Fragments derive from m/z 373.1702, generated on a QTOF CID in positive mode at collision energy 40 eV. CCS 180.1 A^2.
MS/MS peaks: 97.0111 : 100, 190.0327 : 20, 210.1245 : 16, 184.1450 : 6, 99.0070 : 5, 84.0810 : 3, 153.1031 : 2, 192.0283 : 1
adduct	[M+H]+
formula	C19H24N4O2S
smiles	O=C(c1cccn1Cc1cccs1)N1CCCC(N2CCNCC2=O)C1
